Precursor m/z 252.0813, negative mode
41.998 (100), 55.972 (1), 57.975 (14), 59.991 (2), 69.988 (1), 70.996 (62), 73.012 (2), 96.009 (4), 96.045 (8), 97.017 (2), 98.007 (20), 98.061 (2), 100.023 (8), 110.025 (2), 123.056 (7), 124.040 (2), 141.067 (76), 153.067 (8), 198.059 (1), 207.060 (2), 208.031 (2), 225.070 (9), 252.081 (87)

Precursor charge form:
[M-H]-
Monoisotopic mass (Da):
253.0885
Write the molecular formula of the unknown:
C11H15N3O2S
Fragment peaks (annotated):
141.067 C6H9N2O2-; 98.007 C4H4NS-; 41.998 CNO-
What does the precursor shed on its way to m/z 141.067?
C5H5NS
What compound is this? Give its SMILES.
Cc1ncsc1CNC(=O)C1CCNC(=O)C1
Instrument:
Orbitrap ID-X, MSn scans merged into one pseudo-MS2
CE:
merged NCE 20/30/40/60
